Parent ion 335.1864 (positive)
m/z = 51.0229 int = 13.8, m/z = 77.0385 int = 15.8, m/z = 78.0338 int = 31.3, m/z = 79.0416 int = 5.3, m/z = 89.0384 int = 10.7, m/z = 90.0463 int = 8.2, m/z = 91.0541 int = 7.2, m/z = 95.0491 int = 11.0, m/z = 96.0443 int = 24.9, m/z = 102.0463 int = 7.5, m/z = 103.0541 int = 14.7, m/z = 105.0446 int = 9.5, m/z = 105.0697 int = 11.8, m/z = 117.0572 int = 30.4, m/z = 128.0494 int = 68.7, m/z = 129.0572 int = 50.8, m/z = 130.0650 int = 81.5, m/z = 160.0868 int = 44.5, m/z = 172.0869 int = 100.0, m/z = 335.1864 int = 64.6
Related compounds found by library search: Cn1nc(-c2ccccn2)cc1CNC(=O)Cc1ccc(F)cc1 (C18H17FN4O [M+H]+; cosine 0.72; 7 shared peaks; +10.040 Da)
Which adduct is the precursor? [M+H]+
Provide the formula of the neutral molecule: C20H22N4O
Calculated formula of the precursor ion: C20H23N4O+
What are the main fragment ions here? 172.0869 C10H10N3+, 160.0868 C9H10N3+, 130.0650 C9H8N+, 129.0572 C9H7N+, 128.0494 C9H6N+
What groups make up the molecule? amide, benzene ring, pyridine, pyrazole
Structure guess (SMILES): CCC(C(=O)NCc1cc(-c2ccccn2)nn1C)c1ccccc1
Which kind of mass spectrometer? Orbitrap ID-X, MSn scans merged into one pseudo-MS2
CE: stepped or merged NCE 20/40/45/60
